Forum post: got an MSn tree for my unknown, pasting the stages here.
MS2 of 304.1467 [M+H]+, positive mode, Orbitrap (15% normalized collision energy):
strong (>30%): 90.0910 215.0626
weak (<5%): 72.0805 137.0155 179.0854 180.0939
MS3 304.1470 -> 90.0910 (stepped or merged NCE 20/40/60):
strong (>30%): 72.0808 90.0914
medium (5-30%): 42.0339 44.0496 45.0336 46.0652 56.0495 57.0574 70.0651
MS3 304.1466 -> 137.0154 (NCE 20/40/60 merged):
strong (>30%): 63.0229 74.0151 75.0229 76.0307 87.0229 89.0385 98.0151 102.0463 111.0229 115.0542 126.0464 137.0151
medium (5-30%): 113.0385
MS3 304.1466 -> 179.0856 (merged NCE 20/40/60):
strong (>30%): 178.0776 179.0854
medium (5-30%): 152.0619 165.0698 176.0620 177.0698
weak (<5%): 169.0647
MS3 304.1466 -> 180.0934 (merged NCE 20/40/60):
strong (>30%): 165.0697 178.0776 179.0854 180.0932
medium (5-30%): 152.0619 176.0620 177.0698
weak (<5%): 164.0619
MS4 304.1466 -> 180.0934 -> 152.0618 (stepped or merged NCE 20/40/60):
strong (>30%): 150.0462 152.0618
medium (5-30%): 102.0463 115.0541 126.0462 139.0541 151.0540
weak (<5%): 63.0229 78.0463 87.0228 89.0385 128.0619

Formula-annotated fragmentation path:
C18H23ClNO+ -(C14H11Cl)-> C4H12NO+
C18H23ClNO+ -(C10H17NO)-> C8H6Cl+
C18H23ClNO+ -(C4H12ClNO)-> C14H11+
C18H23ClNO+ -(C4H11ClNO)-> C14H12+ -(C2H4)-> C12H8+
1. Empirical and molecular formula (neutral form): C18H22ClNO
2. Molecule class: Benzene and substituted derivatives / Diphenylmethanes
3. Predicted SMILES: CN(C)CCOC(C)(c1ccccc1)c1ccc(Cl)cc1
4. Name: Chlorphenoxamine
